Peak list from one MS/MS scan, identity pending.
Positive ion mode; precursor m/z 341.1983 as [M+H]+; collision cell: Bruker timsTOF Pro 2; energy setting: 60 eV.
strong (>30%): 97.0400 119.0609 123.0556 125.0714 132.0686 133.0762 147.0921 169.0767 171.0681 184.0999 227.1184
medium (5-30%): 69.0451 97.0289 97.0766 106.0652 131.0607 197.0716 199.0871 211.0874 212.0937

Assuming [M+H]+, subtracting the adduct gives 341.1983 - 1.0073 = 340.1910 Da for the neutral.
Mass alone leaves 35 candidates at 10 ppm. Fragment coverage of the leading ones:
C16H25FN4O3 -0.1 ppm, 71%
C19H24N4O2 +3.2 ppm, 100%
C14H25ClN8 +5.7 ppm, 73%
C12H21FN10O +7.8 ppm, 82%
best_formula=C19H24N4O2 ppm_error=+3.2 rdbe=10
Fragment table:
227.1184 C14H15N2O+, loss of C5H10N2O
184.0999 C12H12N2+, loss of C7H13N2O2
147.0921 C9H11N2+, loss of C10H14N2O2
133.0762 C8H9N2+, loss of C11H16N2O2
132.0686 C8H8N2+, loss of C11H17N2O2
125.0714 C6H9N2O+, loss of C13H16N2O
123.0556 C6H7N2O+, loss of C13H18N2O
119.0609 C7H7N2+, loss of C12H18N2O2
97.0400 C4H5N2O+, loss of C15H20N2O
Answer: C19H24N4O2, c1ccc2c(c1)N(C(=O)C1CCOC1c1nccn1CC)CCN2C
